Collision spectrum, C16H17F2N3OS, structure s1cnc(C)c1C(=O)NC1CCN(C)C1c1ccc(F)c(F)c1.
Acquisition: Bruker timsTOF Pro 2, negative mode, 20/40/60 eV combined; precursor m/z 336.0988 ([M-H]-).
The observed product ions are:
70.9969 <877>, 98.0073 <999>, 237.0841 <74>, 336.0992 <753>
CCS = 176.9
